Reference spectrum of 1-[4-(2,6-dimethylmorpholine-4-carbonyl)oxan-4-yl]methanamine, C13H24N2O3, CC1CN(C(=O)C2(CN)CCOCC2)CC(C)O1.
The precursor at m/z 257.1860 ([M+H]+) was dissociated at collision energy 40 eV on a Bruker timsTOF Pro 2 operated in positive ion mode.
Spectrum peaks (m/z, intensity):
Ion m/z      I            assignment
79.0541      0.03         C6H7+
81.0699      0.02         C6H9+
85.0649      0.11         C5H9O+
96.0812      0.02         C6H10N+
97.0651      0.17         C6H9O+
98.0968      1.00         C6H12N+
113.0600     0.02         C6H9O2+
114.0917     0.04         C6H12NO+
116.1073     0.91         C6H14NO+
128.1071     0.05         C7H14NO+
CCS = 162.0
